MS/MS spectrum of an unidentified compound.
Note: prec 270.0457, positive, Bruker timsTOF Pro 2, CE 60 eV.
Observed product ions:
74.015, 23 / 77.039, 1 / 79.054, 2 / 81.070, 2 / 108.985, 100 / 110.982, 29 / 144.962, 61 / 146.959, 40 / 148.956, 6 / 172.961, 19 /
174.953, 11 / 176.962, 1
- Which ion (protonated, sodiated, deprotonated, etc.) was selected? [M+H-H2O]+
- Give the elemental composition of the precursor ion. C13H14Cl2NO+
- Base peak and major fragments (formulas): 144.962 C6H3Cl2+; 108.985 C6H2Cl+; 74.015 C6H2+
- Peak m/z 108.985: C6H2Cl+
- Formula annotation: C13H15Cl2NO2
- IHD? 6
- List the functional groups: amide; alcohol; benzene ring; aryl chloride
- Write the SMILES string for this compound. CC(O)(CNC(=O)c1c(Cl)cccc1Cl)C1CC1
- State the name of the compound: 2,6-dichloro-N-(2-cyclopropyl-2-hydroxypropyl)benzamide
